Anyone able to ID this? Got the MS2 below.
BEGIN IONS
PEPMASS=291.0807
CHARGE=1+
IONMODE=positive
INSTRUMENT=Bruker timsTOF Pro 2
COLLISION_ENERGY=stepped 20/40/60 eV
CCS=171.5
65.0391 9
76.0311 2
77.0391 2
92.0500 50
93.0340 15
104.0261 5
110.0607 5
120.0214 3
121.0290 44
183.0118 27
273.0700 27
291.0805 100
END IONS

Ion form [M+H]+; neutral M computed as 291.0807 - 1.0073 = 290.0734.
Mass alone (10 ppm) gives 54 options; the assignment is C14H14N2O3S, error +3.1 ppm, RDBE 9.
Top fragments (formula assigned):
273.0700 C14H13N2O2S+, loss of water (H2O)
183.0118 C8H7O3S+, loss of C6H8N2
104.0261 C7H4O+, loss of C7H11N2O2S
92.0500 C6H6N+, loss of C8H9NO3S
Structural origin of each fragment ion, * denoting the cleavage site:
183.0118 *C(=O)c1ccc(S(C)(=O)=O)cc1
104.0261 *C(=O)c1ccc(*)cc1
92.0500 *c1cccc(C)n1
Match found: C14H14N2O3S / Cc1cccc(NC(=O)c2ccc(S(C)(=O)=O)cc2)n1
